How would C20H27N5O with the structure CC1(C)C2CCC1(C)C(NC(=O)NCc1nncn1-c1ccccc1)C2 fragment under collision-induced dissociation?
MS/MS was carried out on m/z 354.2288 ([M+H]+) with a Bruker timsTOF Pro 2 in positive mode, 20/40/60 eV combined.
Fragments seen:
s > 30 %: [175.099 [C9H11N4+],146.072 [C8H8N3+]]
m 5–30 %: [354.230 [C20H28N5O+],201.078 [C10H9N4O+],158.072 [C9H8N3+],131.061]
w ≤ 5 %: [218.104 [C10H12N5O+],137.133 [C10H17+],104.050,81.071 [C6H9+],77.039 [C6H5+]]
